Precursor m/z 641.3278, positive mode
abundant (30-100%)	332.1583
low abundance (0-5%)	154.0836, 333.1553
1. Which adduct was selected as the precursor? [2M+Na]+
2. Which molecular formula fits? C15H23N3O4
3. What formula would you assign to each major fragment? 332.1583 C15H23N3NaO4+
4. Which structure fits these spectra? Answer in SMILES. CCOc1ccc(NC(=O)N2CC(CO)C(CO)C2)nc1C
5. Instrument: Bruker timsTOF Pro 2
6. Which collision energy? stepped 20/40/60 eV
7. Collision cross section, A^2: 260.1
